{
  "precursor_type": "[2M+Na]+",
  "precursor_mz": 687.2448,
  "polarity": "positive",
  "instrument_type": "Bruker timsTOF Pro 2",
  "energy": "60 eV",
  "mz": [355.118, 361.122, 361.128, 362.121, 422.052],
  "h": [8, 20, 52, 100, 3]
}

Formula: C19H16N4O2
Rdbe: 14
